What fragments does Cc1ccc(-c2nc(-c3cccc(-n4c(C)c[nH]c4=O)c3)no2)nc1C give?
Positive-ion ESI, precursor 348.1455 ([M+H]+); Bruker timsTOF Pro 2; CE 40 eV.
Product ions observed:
77.0393, Intensität 10 "C6H5+"; 79.0549, Intensität 13 "C6H7+"; 106.0660, Intensität 100 "C7H8N+"; 124.0766, Intensität 6
